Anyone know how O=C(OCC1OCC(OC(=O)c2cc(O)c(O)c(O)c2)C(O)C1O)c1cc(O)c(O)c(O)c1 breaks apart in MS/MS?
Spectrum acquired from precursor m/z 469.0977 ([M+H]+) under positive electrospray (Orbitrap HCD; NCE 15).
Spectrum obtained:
129.0548(28);153.0184(1000);299.0768(218);317.0872(38);469.0984(47)
